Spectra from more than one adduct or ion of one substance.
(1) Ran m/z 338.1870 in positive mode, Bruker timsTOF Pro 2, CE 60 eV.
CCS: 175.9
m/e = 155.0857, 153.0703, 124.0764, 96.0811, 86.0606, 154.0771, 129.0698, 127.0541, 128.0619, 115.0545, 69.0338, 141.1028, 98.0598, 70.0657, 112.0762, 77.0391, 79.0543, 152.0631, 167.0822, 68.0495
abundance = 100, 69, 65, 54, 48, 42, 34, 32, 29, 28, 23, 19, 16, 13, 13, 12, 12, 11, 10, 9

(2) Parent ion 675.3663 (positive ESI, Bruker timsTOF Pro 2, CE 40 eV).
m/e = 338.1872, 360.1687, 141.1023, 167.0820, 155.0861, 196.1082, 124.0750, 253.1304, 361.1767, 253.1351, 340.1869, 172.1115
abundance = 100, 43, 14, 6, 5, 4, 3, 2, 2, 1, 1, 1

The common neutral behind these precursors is 337.1797 from 338.1870 as [M+H]+; 337.1795 from 675.3663 as [2M+H]+.
Formula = C20H23N3O2
Fragments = from the [2M+H]+ precursor, 338.1872 C20H24N3O2+, 196.1082 C9H14N3O2+, 167.0820 C8H11N2O2+, 155.0861 C12H11+, 141.1023 C7H13N2O+
Smiles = O=C(NCCc1cccc2ccccc12)N1CC(N2CCCC2=O)C1
